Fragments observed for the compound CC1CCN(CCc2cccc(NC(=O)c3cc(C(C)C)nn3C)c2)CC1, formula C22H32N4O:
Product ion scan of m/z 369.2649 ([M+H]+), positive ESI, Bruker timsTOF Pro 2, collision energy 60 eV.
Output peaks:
HIGH: m/z 151.087 / 112.112
MID: m/z 146.060 / 128.050 / 118.066 / 109.040 / 103.054 / 83.061 / 70.065 / 69.070
LOW: m/z 213.091 / 136.063 / 125.108 / 108.068 / 91.054 / 77.038
